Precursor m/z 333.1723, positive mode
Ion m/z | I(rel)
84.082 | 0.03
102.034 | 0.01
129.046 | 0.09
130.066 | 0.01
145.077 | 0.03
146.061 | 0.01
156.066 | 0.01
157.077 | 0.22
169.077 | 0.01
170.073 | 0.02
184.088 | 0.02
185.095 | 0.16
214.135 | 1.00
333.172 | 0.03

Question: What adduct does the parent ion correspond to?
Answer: [M+H]+
Question: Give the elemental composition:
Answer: C20H20N4O
Question: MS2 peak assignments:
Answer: 214.135 C13H16N3+; 157.077 C10H9N2+; 129.046 C8H5N2+
Question: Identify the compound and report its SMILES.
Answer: CC(c1nc2ccccc2o1)N1CCN(c2ccccc2C#N)CC1
Question: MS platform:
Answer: Bruker timsTOF Pro 2
Question: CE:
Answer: stepped 20/40/60 eV
Question: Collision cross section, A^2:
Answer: 183.8
